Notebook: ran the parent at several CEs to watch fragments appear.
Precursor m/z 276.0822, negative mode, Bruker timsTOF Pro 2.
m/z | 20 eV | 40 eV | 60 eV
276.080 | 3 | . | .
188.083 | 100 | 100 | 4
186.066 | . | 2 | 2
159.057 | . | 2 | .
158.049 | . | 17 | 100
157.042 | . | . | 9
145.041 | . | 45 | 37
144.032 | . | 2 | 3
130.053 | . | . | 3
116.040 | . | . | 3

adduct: [M-H]-
fragments: 188.083 C10H10N3O-; 145.041 C8H5N2O-
formula: C13H15N3O2S
smiles: CSCC(=O)N(C)Cc1nc2ccccc2c(=O)[nH]1
